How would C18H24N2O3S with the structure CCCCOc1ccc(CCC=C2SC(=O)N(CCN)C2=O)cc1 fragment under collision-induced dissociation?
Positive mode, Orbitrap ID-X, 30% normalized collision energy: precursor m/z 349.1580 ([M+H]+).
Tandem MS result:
Peak m/z	relative abundance
349.1589	2
332.1321	13
229.1230	3
163.1121	100
107.0493	61
